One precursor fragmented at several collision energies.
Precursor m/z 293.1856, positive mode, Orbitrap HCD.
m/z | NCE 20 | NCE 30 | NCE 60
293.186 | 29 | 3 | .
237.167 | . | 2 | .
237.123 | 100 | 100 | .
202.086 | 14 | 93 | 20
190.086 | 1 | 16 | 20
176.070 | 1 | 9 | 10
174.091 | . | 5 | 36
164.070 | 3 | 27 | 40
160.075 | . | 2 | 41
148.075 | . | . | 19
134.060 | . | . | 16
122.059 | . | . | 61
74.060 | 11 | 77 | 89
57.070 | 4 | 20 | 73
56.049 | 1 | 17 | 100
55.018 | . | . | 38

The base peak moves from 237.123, C12H17N2O3+, at the lowest energy to 56.049, C3H6N+, at the highest.
Precursor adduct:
[M+H]+
Assign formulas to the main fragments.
237.123 C12H17N2O3+; 202.086 C12H12NO2+; 190.086 C11H12NO2+; 176.070 C10H10NO2+; 174.091 C11H12NO+; 164.070 C9H10NO2+; 160.075 C10H10NO+; 148.075 C9H10NO+
Molecular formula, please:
C16H24N2O3
Likely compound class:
Hydroquinolines
Structure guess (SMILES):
CC(C)(C)NCC(O)COc1cccc2c1CCC(=O)N2
Proposed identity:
Carteolol
